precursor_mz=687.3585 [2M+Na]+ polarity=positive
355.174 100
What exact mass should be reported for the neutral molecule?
332.1848
What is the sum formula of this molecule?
C17H24N4O3
Which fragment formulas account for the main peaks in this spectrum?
355.174 C17H24N4NaO3+
Instrument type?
Bruker timsTOF Pro 2
CE:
40 eV
CCS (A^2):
255.3
